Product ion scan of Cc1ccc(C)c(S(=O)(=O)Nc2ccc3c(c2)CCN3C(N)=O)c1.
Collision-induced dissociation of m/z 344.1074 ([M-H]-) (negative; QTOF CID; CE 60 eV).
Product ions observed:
M/Z	intensity	Annotation
151.0223	100	C8H7OS-
123.0271	54	C7H7S-
169.0329	34	C8H9O2S-
235.1245	27
133.0763	27	C8H9N2-
237.1407	26
132.0692	26	C8H8N2-
105.0711	24	C8H9-
301.1023	21	C16H17N2O2S-
121.0661	18
63.9629	14	O2S-
131.0607	12	C8H7N2-
167.0173	9	C8H7O2S-
299.0871	7	C16H15N2O2S-
122.0191	6	C7H6S-
175.0741	6
104.0642	4	C8H8-
233.1077	3
302.1005	3	C15H16N3O2S-
